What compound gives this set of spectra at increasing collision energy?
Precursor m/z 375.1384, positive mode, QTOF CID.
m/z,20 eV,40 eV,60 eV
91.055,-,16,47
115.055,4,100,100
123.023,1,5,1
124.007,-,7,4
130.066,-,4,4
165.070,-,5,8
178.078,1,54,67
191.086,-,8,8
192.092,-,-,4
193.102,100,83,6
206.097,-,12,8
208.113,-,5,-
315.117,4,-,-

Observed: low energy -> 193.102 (C15H13+) base peak; high energy -> 115.055 (C9H7+) base peak.
So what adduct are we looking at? [M+H]+. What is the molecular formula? C19H22N2O4S. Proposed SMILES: CN(CCC(=O)O)S(=O)(=O)N1Cc2ccccc2CC1c1ccccc1. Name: 3-{methyl[(3-phenyl-1,2,3,4-tetrahydroisoquinolin-2-yl)sulfonyl]amino}propanoic acid.
